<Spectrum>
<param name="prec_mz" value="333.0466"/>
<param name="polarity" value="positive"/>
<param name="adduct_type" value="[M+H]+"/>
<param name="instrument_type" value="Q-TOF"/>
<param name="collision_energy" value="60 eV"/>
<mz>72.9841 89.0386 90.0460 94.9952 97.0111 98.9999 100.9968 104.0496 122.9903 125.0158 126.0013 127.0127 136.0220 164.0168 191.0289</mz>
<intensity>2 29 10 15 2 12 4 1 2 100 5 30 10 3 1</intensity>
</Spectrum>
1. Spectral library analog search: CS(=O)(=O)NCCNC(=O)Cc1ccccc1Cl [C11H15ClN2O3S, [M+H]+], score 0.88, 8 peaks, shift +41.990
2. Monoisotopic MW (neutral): 332.0386
3. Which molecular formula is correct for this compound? C16H13ClN2O2S
4. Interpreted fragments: 164.0168 C8H6NOS+, 136.0220 C7H6NS+, 125.0158 C7H6Cl+, 90.0460 C7H6+, 89.0386 C7H5+
5. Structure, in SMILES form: Cc1nc(-c2cc(C(=O)NCc3ccc(Cl)cc3)co2)cs1
